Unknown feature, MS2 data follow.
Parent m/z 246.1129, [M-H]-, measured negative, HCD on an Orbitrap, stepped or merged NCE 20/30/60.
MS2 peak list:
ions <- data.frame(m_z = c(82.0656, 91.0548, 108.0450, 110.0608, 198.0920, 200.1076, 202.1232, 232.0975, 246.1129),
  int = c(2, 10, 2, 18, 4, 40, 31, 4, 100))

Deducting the [M-H]- adduct from the precursor gives 246.1129 + 1.0073 = 247.1202 Da.
The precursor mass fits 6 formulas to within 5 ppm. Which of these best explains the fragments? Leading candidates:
C9H18ClN5O +0.8 ppm, 29%
C8H18N5O2P +1.5 ppm, 29%
C14H17NO3 -2.7 ppm, 100%
The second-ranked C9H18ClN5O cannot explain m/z 200.1076, whereas C14H17NO3 assigns it as C13H14NO-.
The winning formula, C14H17NO3, shows a -2.7 ppm deviation and RDBE 7.
Fragment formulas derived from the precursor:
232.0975 C13H14NO3-, loss of CH2
202.1232 C13H16NO-, loss of carbon dioxide (CO2)
200.1076 C13H14NO-, loss of formic acid (or H2O + CO) (CH2O2)
198.0920 C13H12NO-, loss of CH4O2
110.0608 C6H8NO-, loss of C8H8O2
91.0548 C7H7-, loss of C7H9NO3
Annotation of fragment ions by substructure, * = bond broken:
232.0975 *c1ccc(C(=O)N2CCCCC2C(=O)O)cc1
202.1232 *C1CCCCN1C(=O)c1ccc(C)cc1
200.1076 *C1CCCCN1C(=O)c1ccc(C)cc1
91.0548 *c1ccc(C)cc1
The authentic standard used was 1-(4-METHYLBENZOYL)PIPERIDINE-2-CARBOXYLIC ACID, C14H17NO3, SMILES Cc1ccc(C(=O)N2CCCCC2C(=O)O)cc1.
